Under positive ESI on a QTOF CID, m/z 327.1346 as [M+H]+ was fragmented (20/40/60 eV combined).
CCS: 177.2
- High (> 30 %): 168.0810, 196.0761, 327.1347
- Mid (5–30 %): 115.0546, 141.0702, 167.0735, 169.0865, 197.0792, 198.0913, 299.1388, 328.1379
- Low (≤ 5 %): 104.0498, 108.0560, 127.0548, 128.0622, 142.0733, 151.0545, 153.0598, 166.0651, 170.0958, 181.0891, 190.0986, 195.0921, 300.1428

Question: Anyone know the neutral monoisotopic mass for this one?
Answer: 326.1267
Question: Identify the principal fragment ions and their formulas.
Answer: 299.1388 C17H19N2O3+; 198.0913 C13H12NO+; 196.0761 C13H10NO+; 168.0810 C12H10N+; 167.0735 C12H9N+
Question: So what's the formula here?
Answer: C18H18N2O4
Question: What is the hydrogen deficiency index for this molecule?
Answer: 11
Question: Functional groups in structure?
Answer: carboxylic acid, amide, benzene ring, pyridine, morpholine
Question: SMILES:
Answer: Cc1nc(-c2ccccc2)ccc1C(=O)N1CCOC(C(=O)O)C1
